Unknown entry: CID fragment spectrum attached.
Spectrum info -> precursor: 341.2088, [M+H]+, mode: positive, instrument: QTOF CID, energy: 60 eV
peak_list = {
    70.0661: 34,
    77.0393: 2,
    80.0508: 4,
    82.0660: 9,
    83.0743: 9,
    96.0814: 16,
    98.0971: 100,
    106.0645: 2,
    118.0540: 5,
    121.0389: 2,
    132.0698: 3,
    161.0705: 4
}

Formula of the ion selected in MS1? C18H25N6O+. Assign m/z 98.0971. C6H12N+. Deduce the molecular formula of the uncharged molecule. C18H24N6O. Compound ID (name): 6-(cyclopropylamino)-N-[1-(1-methylpiperidin-4-yl)-1H-pyrazol-4-yl]pyridine-3-carboxamide. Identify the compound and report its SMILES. CN1CCC(n2cc(NC(=O)c3ccc(NC4CC4)nc3)cn2)CC1.
